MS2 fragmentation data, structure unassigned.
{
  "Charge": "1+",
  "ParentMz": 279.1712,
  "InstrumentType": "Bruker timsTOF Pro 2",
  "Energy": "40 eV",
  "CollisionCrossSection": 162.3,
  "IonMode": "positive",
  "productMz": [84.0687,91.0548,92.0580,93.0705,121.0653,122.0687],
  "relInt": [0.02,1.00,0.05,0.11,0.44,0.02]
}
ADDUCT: [M+H]+
FORMULA: C15H22N2O3
SMILES: COc1ccccc1CN1CCN(C(C)C(=O)O)CC1
